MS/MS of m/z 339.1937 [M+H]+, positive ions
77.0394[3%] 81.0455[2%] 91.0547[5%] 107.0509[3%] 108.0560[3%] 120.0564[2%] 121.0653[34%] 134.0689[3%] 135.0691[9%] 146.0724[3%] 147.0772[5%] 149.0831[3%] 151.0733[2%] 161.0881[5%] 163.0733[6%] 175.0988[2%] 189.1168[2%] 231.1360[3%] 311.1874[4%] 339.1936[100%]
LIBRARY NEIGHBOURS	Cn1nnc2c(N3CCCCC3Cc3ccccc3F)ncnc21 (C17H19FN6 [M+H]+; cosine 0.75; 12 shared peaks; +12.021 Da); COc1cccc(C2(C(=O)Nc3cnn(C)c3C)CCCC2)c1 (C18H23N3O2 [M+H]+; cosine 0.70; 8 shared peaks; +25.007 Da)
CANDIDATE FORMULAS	C15H31FN2OS2 (+0.7 ppm), C18H22N6O (+2.7 ppm), C14H28ClFN4O2 (-6.1 ppm), C17H26N2O5 (+6.7 ppm), C15H28F2N2O2S (+7.3 ppm); 35 CHNOPSFCl formulas within 10 ppm
FORMULA	C18H22N6O
FRAGMENTS	163.0733 C6H7N6+, 121.0653 C8H9O+, 107.0509 C7H7O+, 91.0547 C7H7+
RDBE	11
GROUPS	methoxy, benzene ring, piperidine, pyrimidine
SMILES	n1(C)nnc2c(N3CCCCC3Cc3ccc(OC)cc3)ncnc21
INSTRUMENT	Bruker timsTOF Pro 2
COLLISION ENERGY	stepped 20/40/60 eV
CCS	175.0
